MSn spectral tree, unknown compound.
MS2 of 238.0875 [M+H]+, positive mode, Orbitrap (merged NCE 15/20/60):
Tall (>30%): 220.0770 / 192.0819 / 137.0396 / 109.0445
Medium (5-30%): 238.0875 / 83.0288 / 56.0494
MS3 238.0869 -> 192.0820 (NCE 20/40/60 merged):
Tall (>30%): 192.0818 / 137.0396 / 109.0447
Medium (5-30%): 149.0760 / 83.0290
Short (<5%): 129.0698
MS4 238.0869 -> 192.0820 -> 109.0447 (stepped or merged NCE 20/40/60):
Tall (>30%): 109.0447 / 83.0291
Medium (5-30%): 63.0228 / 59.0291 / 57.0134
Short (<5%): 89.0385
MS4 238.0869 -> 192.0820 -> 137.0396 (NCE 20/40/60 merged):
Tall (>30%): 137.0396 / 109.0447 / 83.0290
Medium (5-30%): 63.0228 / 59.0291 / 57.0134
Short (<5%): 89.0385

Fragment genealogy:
C12H13FNO3+ -(CH2O2)-> C11H11FNO+ -(C4H5NO)-> C7H6F+
C12H13FNO3+ -(CH2O2)-> C11H11FNO+ -(C3H5N)-> C8H6FO+
{"formula": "C12H12FNO3", "smiles": "Cc1ccc(F)c(C(=O)NC2(C(=O)O)CC2)c1"}
